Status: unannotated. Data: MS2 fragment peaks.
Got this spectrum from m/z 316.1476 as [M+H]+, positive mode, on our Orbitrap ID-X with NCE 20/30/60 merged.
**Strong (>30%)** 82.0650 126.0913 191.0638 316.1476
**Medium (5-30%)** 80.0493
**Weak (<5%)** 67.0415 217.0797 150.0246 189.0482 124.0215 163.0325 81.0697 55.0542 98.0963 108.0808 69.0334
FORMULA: C17H21N3OS
SMILES: C1CNCC1CCC(=O)Nc1ccc2nc(C3CC3)sc2c1
